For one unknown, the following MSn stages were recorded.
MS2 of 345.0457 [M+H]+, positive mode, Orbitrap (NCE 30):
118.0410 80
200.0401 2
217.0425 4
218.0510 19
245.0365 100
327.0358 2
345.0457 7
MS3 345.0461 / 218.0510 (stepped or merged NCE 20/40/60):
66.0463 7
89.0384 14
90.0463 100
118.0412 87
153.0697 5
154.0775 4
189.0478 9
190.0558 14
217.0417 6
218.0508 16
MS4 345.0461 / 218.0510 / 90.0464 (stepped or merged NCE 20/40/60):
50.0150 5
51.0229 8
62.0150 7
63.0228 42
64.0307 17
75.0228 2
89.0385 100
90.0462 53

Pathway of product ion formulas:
C17H14ClN2O2S+, minus C6H4ClO gives C11H10N2OS+, minus C4H4N2OS gives C7H6+
Elemental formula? C17H13ClN2O2S
Structure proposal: O=C(Nc1nccs1)c1ccc(COc2ccc(Cl)cc2)cc1
